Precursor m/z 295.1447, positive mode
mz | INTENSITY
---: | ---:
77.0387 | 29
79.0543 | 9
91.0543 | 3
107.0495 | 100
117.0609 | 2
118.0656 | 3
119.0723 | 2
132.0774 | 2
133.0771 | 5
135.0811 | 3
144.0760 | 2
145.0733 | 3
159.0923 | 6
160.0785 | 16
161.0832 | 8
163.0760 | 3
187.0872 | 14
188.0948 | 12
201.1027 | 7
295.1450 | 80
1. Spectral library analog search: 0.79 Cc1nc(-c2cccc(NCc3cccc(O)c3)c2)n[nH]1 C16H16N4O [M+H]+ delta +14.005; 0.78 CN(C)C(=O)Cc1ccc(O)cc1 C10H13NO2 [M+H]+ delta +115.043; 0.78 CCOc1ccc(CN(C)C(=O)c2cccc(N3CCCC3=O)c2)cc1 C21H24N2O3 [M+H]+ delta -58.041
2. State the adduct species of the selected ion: [M+H]+
3. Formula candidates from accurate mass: C13H21F3N2S (-1.1 ppm), C12H24Cl2N4 (-1.3 ppm), C18H18N2O2 (+2.0 ppm); 24 CHNOPSFCl formulas within 10 ppm
4. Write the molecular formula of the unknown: C18H18N2O2
5. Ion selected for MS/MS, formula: C18H19N2O2+
6. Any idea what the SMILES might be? Cc1coc(-c2cc(NCc3cccc(O)c3)ccc2C)n1
7. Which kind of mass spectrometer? Bruker timsTOF Pro 2
8. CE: 20/40/60 eV combined
9. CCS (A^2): 166.2
